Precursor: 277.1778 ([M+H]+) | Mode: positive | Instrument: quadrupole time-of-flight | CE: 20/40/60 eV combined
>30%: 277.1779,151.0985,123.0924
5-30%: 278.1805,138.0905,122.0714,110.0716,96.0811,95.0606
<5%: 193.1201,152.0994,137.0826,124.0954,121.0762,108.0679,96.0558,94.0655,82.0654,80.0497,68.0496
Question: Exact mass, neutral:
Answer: 276.1699
Question: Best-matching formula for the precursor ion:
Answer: C13H21N6O+
Question: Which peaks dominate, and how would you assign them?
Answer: 151.0985 C7H11N4+; 123.0924 C7H11N2+; 122.0714 C6H8N3+; 110.0716 C5H8N3+; 95.0606 C5H7N2+
Question: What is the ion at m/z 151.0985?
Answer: C7H11N4+
Question: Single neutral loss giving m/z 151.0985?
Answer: C6H10N2O
Question: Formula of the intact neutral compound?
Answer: C13H20N6O
Question: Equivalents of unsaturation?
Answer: 7
Question: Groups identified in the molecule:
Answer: tertiary amine
Question: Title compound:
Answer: 3-({3-methyl-5H,6H,7H,8H-[1,2,4]triazolo[4,3-a]pyrazin-7-yl}methyl)-5-(2-methylpropyl)-1,2,4-oxadiazole
Question: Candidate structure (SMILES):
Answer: n12c(C)nnc1CN(Cc1noc(CC(C)C)n1)CC2
